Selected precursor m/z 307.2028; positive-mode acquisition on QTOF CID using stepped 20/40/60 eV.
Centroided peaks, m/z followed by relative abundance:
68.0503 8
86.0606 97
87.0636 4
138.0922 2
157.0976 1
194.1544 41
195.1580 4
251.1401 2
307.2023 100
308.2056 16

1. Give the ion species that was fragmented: [M+H]+
2. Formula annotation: C17H26N2O3
3. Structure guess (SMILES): CC(C)(C)c1ccc(OCCNC(=O)C2CC(O)CN2)cc1
